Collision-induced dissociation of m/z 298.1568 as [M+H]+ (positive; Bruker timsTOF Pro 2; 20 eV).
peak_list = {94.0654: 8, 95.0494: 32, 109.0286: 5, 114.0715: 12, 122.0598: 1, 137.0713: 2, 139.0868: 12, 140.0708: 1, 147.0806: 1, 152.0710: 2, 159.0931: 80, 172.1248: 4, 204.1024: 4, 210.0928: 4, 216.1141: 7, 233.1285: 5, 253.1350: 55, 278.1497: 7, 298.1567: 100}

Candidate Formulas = C14H20FN3O3 (+2.2 ppm), C8H21FN7O2P (+5.7 ppm), C22H19N (-7.5 ppm); 22 CHNOPSFCl formulas within 10 ppm
Formula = C14H20FN3O3
Precursor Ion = C14H21FN3O3+
Fragments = 253.1350 C13H18FN2O2+; 159.0931 C7H12FN2O+; 139.0868 C7H11N2O+; 114.0715 C6H9FN+; 94.0654 C6H8N+
Rdbe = 6
Smiles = Cc1ccc(C(=O)N(C)CC2CC(F)CN2CC(N)=O)o1
Name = N-{[(2S,4S)-1-(carbamoylmethyl)-4-fluoropyrrolidin-2-yl]methyl}-N,5-dimethylfuran-2-carboxamide
